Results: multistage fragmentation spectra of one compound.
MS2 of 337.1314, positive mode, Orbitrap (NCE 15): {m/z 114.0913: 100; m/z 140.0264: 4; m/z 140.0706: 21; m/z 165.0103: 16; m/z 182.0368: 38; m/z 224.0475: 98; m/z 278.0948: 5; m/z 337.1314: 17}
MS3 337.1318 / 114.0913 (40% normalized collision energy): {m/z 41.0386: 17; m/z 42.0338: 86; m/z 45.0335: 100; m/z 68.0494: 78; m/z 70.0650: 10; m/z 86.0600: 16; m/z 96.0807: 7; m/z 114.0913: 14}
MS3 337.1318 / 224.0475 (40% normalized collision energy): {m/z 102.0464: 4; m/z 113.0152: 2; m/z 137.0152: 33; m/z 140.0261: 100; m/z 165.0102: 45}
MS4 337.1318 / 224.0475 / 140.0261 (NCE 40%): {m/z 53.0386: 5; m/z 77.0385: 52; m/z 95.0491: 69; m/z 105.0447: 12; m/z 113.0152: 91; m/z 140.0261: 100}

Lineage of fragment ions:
C17H22ClN2O3+, minus C11H10ClNO2 gives C6H12NO+
C17H22ClN2O3+, minus C6H11NO gives C11H11ClNO2+, minus C4H4O2 gives C7H7ClN+
1. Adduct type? [M+H]+
2. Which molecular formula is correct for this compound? C17H21ClN2O3
3. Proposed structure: c1(C(CC(=O)N2CCOCC23CC3)NC(C)=O)ccc(Cl)cc1
